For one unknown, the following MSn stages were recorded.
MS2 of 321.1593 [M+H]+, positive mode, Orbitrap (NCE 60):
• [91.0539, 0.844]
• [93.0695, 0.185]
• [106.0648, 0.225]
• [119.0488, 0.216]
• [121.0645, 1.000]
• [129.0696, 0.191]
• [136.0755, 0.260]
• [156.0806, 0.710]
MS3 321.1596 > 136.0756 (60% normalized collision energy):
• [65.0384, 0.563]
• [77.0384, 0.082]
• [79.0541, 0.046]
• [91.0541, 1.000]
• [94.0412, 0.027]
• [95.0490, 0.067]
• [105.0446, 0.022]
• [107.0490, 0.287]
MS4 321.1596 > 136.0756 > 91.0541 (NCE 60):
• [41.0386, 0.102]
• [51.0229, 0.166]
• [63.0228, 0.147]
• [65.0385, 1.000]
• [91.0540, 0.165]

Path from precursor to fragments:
C20H21N2O2+ -(C12H11NO)-> C8H10NO+ -(CH3NO)-> C7H7+
FORMULA	C20H20N2O2
SMILES	c1cc(O)ccc1CCNC(=O)C(c1ccccc1)n1cccc1
